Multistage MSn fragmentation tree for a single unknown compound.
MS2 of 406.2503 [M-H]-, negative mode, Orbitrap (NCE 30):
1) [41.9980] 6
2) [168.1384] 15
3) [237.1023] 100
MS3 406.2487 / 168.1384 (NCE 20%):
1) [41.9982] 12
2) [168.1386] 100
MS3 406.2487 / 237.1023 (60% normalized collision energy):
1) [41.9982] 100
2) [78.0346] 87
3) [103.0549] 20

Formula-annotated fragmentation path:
C25H32N3O2-, minus C15H14N2O gives C10H18NO-
C25H32N3O2-, minus C10H19NO gives C15H13N2O-
Question: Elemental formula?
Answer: C25H33N3O2
Question: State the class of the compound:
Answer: Organic acids and derivatives > Carboxylic acids and derivatives
Question: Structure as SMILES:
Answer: c1cncc(CNC(=O)C(Cc2ccccc2)NC(=O)C2CCC(C(C)C)CC2)c1
